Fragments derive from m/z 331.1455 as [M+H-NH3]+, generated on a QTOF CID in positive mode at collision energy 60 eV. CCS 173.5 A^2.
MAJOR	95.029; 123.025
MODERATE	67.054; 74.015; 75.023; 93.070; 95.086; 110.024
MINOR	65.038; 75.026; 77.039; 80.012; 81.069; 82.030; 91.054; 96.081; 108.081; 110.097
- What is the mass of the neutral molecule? 347.1645
- What's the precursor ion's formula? C18H20FN2O3+
- Peak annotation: 123.025 C7H4FO+, 110.024 C5H4NO2+, 95.086 C7H11+, 95.029 C6H4F+, 93.070 C7H9+, 75.023 C6H3+, 74.015 C6H2+, 67.054 C5H7+
- Fragment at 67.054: C5H7+
- What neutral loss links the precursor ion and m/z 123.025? C11H16N2O2
- What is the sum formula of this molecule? C18H22FN3O3
- RDBE: 9
- Which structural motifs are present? amide, benzene ring, piperidine, aryl fluoride
- Output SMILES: O=C(C(CC(N)=O)NC(=O)c1ccccc1F)N1CCCC2(CC2)C1
